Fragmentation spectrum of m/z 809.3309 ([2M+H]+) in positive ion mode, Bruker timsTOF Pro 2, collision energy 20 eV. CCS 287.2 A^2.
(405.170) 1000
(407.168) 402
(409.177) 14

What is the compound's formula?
C20H25ClN4O3
Which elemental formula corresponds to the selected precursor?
C40H51Cl2N8O6+
